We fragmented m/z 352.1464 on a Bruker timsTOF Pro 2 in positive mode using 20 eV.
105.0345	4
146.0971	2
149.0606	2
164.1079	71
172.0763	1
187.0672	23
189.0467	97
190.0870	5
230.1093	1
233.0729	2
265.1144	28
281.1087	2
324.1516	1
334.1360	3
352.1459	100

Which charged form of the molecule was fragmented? [M+H]+
Write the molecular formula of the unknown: C20H18FN3O2
Determine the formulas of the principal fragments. 190.0870 C11H12NO2+, 189.0467 C10H6FN2O+
What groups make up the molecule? amide, benzene ring, morpholine, pyrazole, aryl fluoride
What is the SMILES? O=C(c1c[nH]nc1-c1ccc(F)cc1)N1CCOC(c2ccccc2)C1
Proper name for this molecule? 4-[3-(4-fluorophenyl)-1H-pyrazole-4-carbonyl]-2-phenylmorpholine
